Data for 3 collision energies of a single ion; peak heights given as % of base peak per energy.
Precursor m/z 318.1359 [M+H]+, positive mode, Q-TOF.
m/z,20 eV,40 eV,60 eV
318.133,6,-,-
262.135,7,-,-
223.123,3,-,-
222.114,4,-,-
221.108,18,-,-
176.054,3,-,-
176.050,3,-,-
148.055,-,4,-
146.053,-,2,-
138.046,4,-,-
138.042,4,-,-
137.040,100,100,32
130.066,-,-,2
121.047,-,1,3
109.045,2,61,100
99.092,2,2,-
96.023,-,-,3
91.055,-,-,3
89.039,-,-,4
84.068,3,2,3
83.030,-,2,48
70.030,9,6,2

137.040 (C8H6FO+) is most intense at low collision energy but is overtaken by 109.045 (C7H6F+) at high collision energy.
fragments	221.108 C12H14FN2O+, 137.040 C8H6FO+, 109.045 C7H6F+
formula	C15H16FN5O2
smiles	Cc1ccc(C(=O)N2CCN(C(=O)c3c[nH]nn3)CC2)cc1F
